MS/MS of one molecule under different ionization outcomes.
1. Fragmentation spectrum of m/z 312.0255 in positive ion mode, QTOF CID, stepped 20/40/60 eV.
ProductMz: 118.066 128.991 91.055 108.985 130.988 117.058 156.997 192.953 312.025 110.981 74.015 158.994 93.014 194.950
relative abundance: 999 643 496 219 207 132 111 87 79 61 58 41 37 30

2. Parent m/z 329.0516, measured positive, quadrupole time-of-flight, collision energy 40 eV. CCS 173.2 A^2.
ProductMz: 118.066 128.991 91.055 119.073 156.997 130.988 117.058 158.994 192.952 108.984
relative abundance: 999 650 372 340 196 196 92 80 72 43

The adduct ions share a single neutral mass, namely 328.0448 from 312.0255 as [M+H-NH3]+; 328.0443 from 329.0516 as [M+H]+.
Q: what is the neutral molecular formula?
C14H14ClFN2O2S
Annotate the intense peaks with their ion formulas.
from the [M+H-NH3]+ precursor, 192.953 C6H3ClFO2S+; 128.991 C6H3ClF+; 118.066 C8H8N+; 117.058 C8H7N+; 91.055 C7H7+
Proposed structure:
NC(CNS(=O)(=O)c1cc(F)ccc1Cl)c1ccccc1
